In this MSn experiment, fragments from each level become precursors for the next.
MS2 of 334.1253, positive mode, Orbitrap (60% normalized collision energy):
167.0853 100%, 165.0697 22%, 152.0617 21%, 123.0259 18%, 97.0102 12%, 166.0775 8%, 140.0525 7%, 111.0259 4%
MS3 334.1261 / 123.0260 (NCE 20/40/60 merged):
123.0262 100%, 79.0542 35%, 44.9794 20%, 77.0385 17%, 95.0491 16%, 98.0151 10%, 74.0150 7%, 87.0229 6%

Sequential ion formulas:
C21H20NOS+, minus C14H13NO gives C7H7S+
adduct	[M+H-H2O]+
formula	C21H21NO2S
smiles	Cc1ccsc1C(O)CNC(=O)C(c1ccccc1)c1ccccc1
